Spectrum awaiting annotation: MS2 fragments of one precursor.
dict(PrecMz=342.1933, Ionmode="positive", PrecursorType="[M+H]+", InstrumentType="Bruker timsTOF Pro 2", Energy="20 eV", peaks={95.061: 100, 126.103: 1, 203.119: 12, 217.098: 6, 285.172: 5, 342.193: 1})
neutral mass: 341.1852
precursor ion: C18H24N5O2+
fragments: 217.098 C12H13N2O2+; 203.119 C12H15N2O+; 95.061 C5H7N2+
formula: C18H23N5O2
rdbe: 10
groups: lactam; urea; benzene ring; pyrazole
name: 1-methyl-1-[(1-methyl-1H-pyrazol-4-yl)methyl]-3-(5-methyl-2-oxo-1-phenylpyrrolidin-3-yl)urea
smiles: CC1CC(NC(=O)N(C)Cc2cnn(C)c2)C(=O)N1c1ccccc1
